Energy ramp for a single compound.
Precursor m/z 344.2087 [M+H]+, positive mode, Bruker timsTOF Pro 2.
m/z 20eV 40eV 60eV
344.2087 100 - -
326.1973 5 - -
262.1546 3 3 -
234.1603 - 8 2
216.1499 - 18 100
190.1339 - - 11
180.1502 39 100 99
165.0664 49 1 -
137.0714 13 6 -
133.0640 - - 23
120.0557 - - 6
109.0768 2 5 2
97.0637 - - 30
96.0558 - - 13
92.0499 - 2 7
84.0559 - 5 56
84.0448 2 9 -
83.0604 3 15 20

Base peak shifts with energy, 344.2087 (C18H26N5O2+) first, then 216.1499 (C13H18N3+) at the top of the ramp.
fragments	216.1499 C13H18N3+; 190.1339 C11H16N3+; 180.1502 C10H18N3+; 165.0664 C8H9N2O2+; 137.0714 C7H9N2O+; 96.0558 C4H6N3+; 84.0559 C3H6N3+; 83.0604 C4H7N2+
formula	C18H25N5O2
smiles	O=C(CCc1nc(C2CC2)no1)Nc1cc(CC2CCCCC2)n[nH]1
name	N-[3-(cyclohexylmethyl)-1H-pyrazol-5-yl]-3-(3-cyclopropyl-1,2,4-oxadiazol-5-yl)propanamide
